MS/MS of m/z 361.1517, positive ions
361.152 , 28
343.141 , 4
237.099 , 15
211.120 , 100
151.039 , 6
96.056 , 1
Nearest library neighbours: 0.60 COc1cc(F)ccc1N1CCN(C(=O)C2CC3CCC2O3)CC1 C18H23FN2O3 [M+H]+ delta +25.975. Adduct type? [M+H]+. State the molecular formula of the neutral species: C17H20N4O5. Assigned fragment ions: 343.141 C17H19N4O4+; 237.099 C10H13N4O3+; 211.120 C9H15N4O2+; 151.039 C8H7O3+. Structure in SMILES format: COc1ccc(C(=O)Nc2ccn(CC(=O)N3CCOCC3)n2)c(O)c1. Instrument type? Bruker timsTOF Pro 2. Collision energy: 20 eV. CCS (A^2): 191.8.
